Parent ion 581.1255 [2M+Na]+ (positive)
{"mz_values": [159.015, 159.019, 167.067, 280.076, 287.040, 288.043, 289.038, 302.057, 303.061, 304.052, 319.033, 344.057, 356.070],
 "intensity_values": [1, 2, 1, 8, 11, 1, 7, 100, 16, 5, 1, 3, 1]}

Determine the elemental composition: C12H13N3O3S
MS2 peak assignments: 302.057 C12H13N3NaO3S+
Deduced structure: O=C(NCc1noc(-c2ccco2)n1)C1CCCS1
Instrument: Bruker timsTOF Pro 2
Collision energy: 40 eV
CCS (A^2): 224.9
